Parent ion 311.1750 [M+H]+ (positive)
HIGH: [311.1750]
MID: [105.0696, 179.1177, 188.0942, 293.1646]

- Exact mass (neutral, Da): 310.1681
- Formula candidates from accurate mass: C9H20F2N8O2 (0.0 ppm), C16H26ClF3 (+0.7 ppm), C19H22N2O2 (-1.3 ppm), C14H23ClN6 (+1.5 ppm), C14H22F4N2O (+2.9 ppm); 13 CHNOPSFCl formulas within 5 ppm
- Composition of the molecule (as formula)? C19H22N2O2
- Which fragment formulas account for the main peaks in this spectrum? 293.1646 C19H21N2O+; 179.1177 C10H15N2O+; 105.0696 C8H9+
- Structure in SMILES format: O=C(CCc1ccccc1)Nc1ccccc1N1CCOCC1
- MS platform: Orbitrap ID-X
- CE: NCE 20%
